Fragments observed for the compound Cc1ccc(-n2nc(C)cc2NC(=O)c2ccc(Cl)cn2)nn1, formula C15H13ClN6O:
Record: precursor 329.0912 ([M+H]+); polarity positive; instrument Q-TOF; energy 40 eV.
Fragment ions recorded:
strong (>30%): 111.9957 219.0440
medium (5-30%): 139.9903 173.0827 216.0889 311.0814
weak (<5%): 76.0200 130.0062
